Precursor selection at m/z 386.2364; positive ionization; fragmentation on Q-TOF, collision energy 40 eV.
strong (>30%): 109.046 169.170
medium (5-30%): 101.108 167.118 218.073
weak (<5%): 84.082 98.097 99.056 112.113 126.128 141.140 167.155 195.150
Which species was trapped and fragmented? [M+H]+. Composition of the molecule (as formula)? C21H28FN5O. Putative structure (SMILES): O=C(Nc1ccnn1Cc1ccc(F)cc1)N1CCCN(C2CCCC2)CC1.
